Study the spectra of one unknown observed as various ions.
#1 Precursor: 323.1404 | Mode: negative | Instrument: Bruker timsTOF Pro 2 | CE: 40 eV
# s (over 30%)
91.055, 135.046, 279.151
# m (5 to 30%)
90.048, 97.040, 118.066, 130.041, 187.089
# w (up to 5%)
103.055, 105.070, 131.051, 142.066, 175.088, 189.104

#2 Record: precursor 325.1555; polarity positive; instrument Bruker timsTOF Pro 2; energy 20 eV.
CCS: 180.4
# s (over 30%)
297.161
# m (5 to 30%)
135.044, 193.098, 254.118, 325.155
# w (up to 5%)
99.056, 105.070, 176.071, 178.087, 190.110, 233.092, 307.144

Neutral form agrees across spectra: 324.1477 from 323.1404 as [M-H]-; 324.1482 from 325.1555 as [M+H]+.
formula	C19H20N2O3
fragments	from the [M+H]+ precursor, 307.144 C19H19N2O2+; 297.161 C18H21N2O2+; 254.118 C16H16NO2+; 193.098 C10H13N2O2+; 135.044 C8H7O2+
smiles	Cc1ccccc1C1C(=O)NCCN1Cc1ccc(C(=O)O)cc1
